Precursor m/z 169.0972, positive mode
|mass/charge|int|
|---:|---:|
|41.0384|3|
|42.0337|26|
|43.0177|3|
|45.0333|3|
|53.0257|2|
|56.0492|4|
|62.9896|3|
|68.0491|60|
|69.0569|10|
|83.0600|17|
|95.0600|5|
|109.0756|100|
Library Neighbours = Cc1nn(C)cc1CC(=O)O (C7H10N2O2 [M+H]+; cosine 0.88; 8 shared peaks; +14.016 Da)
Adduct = [M+H]+
Neutral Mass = 168.0899
Candidate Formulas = C8H12N2O2 (+0.3 ppm)
Formula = C8H12N2O2
Smiles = Cc1n[nH]c(C)c1CCC(=O)O
Instrument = Orbitrap ID-X
Collision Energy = 60% (normalized)
